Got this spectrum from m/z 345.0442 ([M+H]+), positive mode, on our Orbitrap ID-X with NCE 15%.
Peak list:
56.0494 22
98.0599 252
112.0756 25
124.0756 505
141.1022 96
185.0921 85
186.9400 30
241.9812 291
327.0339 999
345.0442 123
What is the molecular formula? C13H17BrN2O4. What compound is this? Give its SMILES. Cc1cc(C(=O)NCC(O)CN2CCCC2=O)oc1Br.
